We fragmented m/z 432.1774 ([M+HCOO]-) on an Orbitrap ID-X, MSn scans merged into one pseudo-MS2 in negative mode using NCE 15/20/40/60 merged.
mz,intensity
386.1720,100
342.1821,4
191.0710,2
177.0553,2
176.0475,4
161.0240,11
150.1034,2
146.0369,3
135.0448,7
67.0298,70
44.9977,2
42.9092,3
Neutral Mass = 387.1794
Precursor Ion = C21H26N3O7-
Fragments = 386.1720 C20H24N3O5-; 342.1821 C19H24N3O3-; 135.0448 C8H7O2-; 67.0298 C3H3N2-
Neutral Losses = CH2O2 (formic acid from the adduct) to 386.1720
Formula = C20H25N3O5
Rdbe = 10
Groups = carboxylic acid, amide, methoxy, benzene ring, piperidine, pyrazole
Smiles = c1ccc(OC)c(OC)c1CCC(=O)N1CCC(n2cc(C(=O)O)cn2)CC1
